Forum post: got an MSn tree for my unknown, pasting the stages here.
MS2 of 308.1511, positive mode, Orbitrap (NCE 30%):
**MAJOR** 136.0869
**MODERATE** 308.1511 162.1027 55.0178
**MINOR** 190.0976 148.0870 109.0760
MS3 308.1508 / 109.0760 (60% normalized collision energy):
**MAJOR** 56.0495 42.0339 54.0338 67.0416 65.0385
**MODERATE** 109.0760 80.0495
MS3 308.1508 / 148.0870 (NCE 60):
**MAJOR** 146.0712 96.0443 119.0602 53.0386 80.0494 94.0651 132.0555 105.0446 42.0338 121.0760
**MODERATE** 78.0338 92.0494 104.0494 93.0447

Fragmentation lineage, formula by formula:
C17H18N5O+, minus C11H9N3O gives C6H9N2+
C17H18N5O+, minus C9H8N2O gives C8H10N3+
What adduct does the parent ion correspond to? [M+H]+
What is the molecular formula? C17H17N5O
Best-matching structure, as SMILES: Cc1cnc(C)c(N2CC(c3nc(-c4ccccc4)no3)C2)n1
